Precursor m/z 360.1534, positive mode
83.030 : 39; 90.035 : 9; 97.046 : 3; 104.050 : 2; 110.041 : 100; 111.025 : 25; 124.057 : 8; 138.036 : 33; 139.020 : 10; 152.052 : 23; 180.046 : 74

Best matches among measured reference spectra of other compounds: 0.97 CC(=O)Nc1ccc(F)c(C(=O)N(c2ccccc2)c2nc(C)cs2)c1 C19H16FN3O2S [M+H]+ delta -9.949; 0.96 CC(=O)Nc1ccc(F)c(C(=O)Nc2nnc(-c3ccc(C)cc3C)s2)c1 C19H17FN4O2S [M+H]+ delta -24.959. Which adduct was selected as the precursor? [M+H]+. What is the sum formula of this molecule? C16H20F3N3O3. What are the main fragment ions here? 124.057 C4H8F2NO+, 110.041 C3H6F2NO+, 90.035 C3H5FNO+, 83.030 C2H5F2O+. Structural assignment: CC(=O)Nc1ccc(F)c(C(=O)N2CCN(CC(F)(F)CO)CC2)c1. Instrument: Bruker timsTOF Pro 2. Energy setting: 60 eV. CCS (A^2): 173.6.
